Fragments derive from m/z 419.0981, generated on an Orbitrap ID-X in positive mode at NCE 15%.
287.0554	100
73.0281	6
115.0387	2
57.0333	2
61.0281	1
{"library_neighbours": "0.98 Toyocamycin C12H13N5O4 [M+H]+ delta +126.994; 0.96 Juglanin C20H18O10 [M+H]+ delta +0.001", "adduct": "[M+H]+", "candidate_formulas": "C20H18O10 (+2.0 ppm), C14H19F4N2O6P (-2.1 ppm), C18H23FO6S2 (-2.8 ppm), C10H24ClN8O2PS2 (+4.4 ppm); 126 CHNOPSFCl formulas within 5 ppm", "formula": "C20H18O10", "fragments": "287.0554 C15H11O6+, 73.0281 C3H5O2+", "class": "Phenylpropanoids and polyketides > Flavonoids > Flavonoid glycosides", "smiles": "O=c1c(OC2OCC(O)C(O)C2O)c(-c2ccc(O)cc2)oc2cc(O)cc(O)c12", "reported_from": "Rosa gallica, Rosa chinensis"}
